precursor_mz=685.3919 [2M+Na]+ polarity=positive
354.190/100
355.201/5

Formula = C17H25N5O2
Fragments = 354.190 C17H25N5NaO2+
Instrument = Bruker timsTOF Pro 2
Collision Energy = 20 eV
Ccs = 273.1
